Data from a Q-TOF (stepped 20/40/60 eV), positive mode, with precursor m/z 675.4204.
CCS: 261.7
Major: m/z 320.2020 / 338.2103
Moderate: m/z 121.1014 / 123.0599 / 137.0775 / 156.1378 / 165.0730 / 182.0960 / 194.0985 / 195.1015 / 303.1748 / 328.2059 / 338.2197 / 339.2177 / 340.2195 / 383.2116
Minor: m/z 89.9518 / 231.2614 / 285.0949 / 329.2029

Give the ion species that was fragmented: [2M+H]+
Neutral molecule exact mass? 337.2053
Elemental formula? C19H28FNO3
SMILES: CC(CC(=O)NCC(C)(C)C1(O)CCOCC1)c1ccc(F)cc1
